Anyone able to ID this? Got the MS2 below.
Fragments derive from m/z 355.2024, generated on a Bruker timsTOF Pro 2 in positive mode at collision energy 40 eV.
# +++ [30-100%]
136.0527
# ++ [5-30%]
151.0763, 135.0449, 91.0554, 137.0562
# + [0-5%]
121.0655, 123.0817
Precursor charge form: [M+H]+
Anyone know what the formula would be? C21H26N2O3
Elucidated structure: COc1cccc(CNC2CCN(C(=O)Cc3ccccc3)C2)c1OC
